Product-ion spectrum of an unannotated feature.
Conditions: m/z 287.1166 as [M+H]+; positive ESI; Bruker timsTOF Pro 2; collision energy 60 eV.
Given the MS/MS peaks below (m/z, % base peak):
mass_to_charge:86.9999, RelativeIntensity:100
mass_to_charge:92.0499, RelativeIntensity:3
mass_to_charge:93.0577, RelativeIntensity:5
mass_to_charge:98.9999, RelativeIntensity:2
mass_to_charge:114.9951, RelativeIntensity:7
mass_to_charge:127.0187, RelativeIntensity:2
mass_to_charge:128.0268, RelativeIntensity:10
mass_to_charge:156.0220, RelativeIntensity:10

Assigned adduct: [M+H]+. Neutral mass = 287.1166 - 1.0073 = 286.1093 Da.
Mass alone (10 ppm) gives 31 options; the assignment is C13H19ClN2O3, error +3.2 ppm, RDBE 5.
Key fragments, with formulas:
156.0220 C7H7ClNO+, loss of C6H13NO2
128.0268 C6H7ClN+, loss of C7H13NO3
93.0577 C6H7N+, loss of C7H13ClNO3
92.0499 C6H6N+, loss of C7H14ClNO3
Final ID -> COc1ncc(CN2CCC(O)C(CO)C2)cc1Cl | C13H19ClN2O3
